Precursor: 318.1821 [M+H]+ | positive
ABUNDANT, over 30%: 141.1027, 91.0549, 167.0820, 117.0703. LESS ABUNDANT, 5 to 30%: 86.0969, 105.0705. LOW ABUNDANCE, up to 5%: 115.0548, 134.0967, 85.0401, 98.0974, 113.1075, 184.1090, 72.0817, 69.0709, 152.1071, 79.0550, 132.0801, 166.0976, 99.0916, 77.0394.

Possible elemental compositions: C8H25FN7O3P (+2.4 ppm), C17H23N3O3 (+2.8 ppm), C14H24F5NO (-9.4 ppm); 23 CHNOPSFCl formulas within 10 ppm
Write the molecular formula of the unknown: C17H23N3O3
How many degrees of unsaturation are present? 8
Structural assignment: CC(C)(C)c1cc(NC(=O)NC(CO)Cc2ccccc2)no1
Instrument: Bruker timsTOF Pro 2
Collision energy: 40 eV
Collision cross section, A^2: 180.5
